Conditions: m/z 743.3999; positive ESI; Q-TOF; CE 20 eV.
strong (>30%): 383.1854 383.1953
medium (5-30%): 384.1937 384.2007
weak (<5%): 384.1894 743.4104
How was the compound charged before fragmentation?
[2M+Na]+
Suggest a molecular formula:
C20H28N2O4
